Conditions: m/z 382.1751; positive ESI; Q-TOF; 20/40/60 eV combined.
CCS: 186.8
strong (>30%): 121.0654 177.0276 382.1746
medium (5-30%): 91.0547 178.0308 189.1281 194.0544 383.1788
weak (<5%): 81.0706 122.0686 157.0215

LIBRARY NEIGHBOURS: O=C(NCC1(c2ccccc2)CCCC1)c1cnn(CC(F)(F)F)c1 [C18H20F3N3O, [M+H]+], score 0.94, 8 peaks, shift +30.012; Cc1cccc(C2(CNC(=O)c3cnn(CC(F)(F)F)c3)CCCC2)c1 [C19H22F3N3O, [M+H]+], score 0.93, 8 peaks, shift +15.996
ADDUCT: [M+H]+
NEUTRAL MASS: 381.1664
FORMULA: C19H22F3N3O2
PRECURSOR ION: C19H23F3N3O2+
FRAGMENTS: 194.0544 C6H7F3N3O+, 177.0276 C6H4F3N2O+, 121.0654 C8H9O+, 91.0547 C7H7+, 81.0706 C6H9+
RDBE: 9
SMILES: COc1cccc(C2(CNC(=O)c3cnn(CC(F)(F)F)c3)CCCC2)c1
